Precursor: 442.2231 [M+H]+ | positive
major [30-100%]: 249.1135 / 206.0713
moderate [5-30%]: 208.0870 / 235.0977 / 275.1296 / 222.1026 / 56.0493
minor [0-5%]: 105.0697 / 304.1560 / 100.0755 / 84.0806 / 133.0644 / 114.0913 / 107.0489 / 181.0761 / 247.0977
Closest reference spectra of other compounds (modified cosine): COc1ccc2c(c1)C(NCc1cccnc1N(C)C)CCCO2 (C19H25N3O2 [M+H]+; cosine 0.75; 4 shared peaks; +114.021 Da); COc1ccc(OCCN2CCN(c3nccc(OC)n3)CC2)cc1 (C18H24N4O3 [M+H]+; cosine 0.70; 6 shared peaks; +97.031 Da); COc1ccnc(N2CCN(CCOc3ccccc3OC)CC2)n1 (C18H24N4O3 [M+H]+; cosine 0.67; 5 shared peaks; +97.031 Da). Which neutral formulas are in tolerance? C12H30F3N7O7 (-0.1 ppm), C21H28ClN9 (+0.5 ppm), C26H27N5O2 (-1.5 ppm), C19H32N5O5P (+3.9 ppm), C22H36Cl2F3N (-4.2 ppm); 53 CHNOPSFCl formulas within 5 ppm. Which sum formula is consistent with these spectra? C26H27N5O2. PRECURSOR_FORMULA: C26H28N5O2+. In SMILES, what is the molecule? OC(COc1ccccc1)CN1CCN(c2nc(-c3cccnc3)nc3ccccc23)CC1. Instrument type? Orbitrap ID-X. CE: NCE 60.
